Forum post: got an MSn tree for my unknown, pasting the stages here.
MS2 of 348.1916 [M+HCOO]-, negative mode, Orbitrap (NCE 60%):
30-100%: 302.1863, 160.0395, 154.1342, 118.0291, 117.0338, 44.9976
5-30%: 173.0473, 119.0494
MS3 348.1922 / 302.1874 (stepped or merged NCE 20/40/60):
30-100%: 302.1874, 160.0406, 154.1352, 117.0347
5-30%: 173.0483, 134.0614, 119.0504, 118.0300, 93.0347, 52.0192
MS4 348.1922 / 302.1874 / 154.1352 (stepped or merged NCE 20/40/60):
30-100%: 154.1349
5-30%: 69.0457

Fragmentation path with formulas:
C18H26N3O4-, minus CH2O2 gives C17H24N3O2-
Identify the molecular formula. C17H25N3O2
Any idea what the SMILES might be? CN(C)CCCNCCCNc1cc(=O)oc2ccccc12
Name: 4-[(3-{[3-(dimethylamino)propyl]amino}propyl)amino]-2H-chromen-2-one
